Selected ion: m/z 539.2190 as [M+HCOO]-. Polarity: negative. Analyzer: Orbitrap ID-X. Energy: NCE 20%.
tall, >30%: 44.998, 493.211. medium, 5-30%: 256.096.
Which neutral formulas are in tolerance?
C17H40Cl2N6O4S (-0.2 ppm), C31H30N2O4 (+0.5 ppm), C30H35ClO4 (-3.2 ppm), C21H36F6N2S2 (-3.3 ppm); 139 CHNOPSFCl formulas within 5 ppm
Predicted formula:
C31H30N2O4
Interpreted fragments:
493.211 C31H29N2O4-
Equivalents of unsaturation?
18
Elucidated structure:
Cc1ccc(C(NC(=O)Cc2ccc3oc(C(O)c4c(C)noc4C)cc3c2)c2ccccc2)c(C)c1
